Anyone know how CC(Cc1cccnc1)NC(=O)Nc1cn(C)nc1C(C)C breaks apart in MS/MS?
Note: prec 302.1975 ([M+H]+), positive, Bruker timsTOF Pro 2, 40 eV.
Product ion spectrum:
m/z  Height  ion
92.0499  14.1  C6H6N+
93.0574  11.5  C6H7N+
94.0654  11.4  C6H8N+
98.0716  9.7  C4H8N3+
109.0765  5.3  C6H9N2+
118.0653  2.7  C8H8N+
120.0811  100.0  C8H10N+
123.0919  4.2  C7H11N2+
124.0508  39.8  C5H6N3O+
140.1185  9.3  C7H14N3+
163.0869  28.9  C9H11N2O+
166.0978  28.1  C8H12N3O+
